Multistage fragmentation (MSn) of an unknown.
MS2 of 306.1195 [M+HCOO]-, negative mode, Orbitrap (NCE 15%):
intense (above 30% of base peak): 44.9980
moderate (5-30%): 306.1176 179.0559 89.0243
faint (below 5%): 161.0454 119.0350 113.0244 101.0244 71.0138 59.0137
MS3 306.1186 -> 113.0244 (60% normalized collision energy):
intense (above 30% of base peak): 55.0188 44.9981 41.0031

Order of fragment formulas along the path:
C12H20NO8- -(C7H15NO5)-> C5H5O3-
Question: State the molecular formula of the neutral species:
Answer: C11H19NO6
Question: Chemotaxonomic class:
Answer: Organic oxygen compounds > Organooxygen compounds > Carbohydrates and carbohydrate conjugates
Question: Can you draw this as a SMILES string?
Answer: CC(C#N)C(C)OC1OC(CO)C(O)C(O)C1O
